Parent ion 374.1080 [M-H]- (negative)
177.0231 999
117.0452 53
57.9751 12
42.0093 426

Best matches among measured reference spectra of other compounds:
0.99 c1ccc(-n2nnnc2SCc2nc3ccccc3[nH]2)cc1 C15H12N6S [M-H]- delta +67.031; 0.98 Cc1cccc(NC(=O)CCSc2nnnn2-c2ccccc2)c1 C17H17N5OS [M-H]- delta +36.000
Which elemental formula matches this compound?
C20H17N5OS
Please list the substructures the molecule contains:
amide; thioether; benzene ring
Predicted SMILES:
O=C(CCSc1nnnn1-c1ccccc1)Nc1cccc2ccccc12
Instrument:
Orbitrap ID-X
Energy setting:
merged NCE 15/20/60
